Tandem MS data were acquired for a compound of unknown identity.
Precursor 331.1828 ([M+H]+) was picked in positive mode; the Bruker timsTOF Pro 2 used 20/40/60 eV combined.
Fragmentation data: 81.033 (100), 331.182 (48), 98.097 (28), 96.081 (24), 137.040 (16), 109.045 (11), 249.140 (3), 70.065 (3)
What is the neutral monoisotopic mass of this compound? 330.1744. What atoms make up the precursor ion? C19H24FN2O2+. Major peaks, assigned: 249.140 C14H18FN2O+; 137.040 C8H6FO+; 109.045 C7H6F+; 98.097 C6H12N+; 96.081 C6H10N+; 81.033 C5H5O+. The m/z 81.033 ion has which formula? C5H5O+. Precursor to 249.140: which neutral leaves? C5H6O. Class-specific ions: 109.045 = fluorobenzyl. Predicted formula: C19H23FN2O2. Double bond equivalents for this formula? 9. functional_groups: amide; tertiary amine; benzene ring; piperidine; furan; aryl fluoride. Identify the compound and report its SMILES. Cc1cc(C(=O)N(Cc2ccco2)C2CCN(C)CC2)ccc1F.
